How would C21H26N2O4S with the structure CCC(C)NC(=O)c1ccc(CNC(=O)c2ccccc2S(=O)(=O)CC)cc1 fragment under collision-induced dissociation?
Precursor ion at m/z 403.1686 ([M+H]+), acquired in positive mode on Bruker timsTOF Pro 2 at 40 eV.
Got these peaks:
91.0546:7 = C7H7+
106.0659:5 = C7H8N+
134.0606:9 = C8H8NO+
168.9963:100 = C7H5O3S+
170.9929:6
190.1235:8 = C12H16NO+
197.0276:29 = C9H9O3S+
CCS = 190.9
